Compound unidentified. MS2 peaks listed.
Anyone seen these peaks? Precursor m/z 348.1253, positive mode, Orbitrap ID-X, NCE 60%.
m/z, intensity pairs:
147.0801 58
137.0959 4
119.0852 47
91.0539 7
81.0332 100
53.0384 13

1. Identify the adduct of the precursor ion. [M+H]+
2. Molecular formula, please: C18H21NO4S
3. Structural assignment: Cc1cc(C)c(C(=O)N2CC(S(=O)(=O)Cc3ccco3)C2)c(C)c1
